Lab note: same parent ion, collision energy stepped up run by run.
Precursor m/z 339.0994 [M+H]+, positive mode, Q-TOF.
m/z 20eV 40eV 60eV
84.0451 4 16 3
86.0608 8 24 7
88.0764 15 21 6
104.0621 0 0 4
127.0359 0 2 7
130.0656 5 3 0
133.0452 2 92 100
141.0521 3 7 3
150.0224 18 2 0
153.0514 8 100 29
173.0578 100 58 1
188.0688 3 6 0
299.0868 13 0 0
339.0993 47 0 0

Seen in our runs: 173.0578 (C9H8F3+) tops the low-energy scan, 133.0452 (C9H6F+) tops the high-energy scan.
1. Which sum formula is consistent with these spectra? C13H17F3N2O3S
2. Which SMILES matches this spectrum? O=S(=O)(NCCc1ccc(C(F)(F)F)cc1)N1CCOCC1
3. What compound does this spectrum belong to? N-{2-[4-(trifluoromethyl)phenyl]ethyl}morpholine-4-sulfonamide
